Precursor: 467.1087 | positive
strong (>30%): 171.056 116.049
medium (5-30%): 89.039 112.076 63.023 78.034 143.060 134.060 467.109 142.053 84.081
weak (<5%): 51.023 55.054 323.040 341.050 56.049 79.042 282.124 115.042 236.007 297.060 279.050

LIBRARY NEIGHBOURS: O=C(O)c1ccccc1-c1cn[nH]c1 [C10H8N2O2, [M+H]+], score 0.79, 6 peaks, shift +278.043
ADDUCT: [M+H]+
FORMULA: C23H23BrN4O2
DIAGNOSTIC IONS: 84.081 = tetrahydropyridinium (piperidine type)
RDBE: 14
CLASS: N-acylpiperidines
GROUPS: amide, benzene ring, pyridine, piperidine, aryl bromide
SMILES: c1(C(=O)N2CCC(C(=O)Nc3ccc(Br)cc3C)CC2)cccn1-c1cccnc1
NAME: N-(4-BROMO-2-METHYLPHENYL)-1-[1-(PYRIDIN-3-YL)-1H-PYRROLE-2-CARBONYL]PIPERIDINE-4-CARBOXAMIDE
INSTRUMENT: Orbitrap ID-X, MSn scans merged into one pseudo-MS2
COLLISION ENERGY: merged NCE 20/30/40/60
